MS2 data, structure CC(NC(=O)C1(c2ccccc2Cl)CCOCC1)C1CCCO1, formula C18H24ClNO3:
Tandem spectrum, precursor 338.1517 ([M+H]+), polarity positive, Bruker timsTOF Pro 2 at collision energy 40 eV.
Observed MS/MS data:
BEGIN PEAKS
125.0162 / 999
129.0713 / 73
130.0785 / 128
139.0320 / 310
141.0711 / 116
142.0786 / 365
151.0319 / 422
165.0476 / 256
177.0475 / 244
195.0578 / 247
END PEAKS
